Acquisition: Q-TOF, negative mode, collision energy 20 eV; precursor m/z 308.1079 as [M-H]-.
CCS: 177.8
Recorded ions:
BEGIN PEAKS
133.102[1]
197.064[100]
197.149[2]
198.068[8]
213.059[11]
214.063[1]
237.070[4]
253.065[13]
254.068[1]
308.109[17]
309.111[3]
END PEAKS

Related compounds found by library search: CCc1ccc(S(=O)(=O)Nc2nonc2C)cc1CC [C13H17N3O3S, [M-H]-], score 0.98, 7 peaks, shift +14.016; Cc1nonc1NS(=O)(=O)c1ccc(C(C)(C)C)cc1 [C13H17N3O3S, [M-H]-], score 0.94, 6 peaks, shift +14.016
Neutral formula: C14H19N3O3S
Annotation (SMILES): CCc1nonc1NS(=O)(=O)c1ccc(C(C)(C)C)cc1
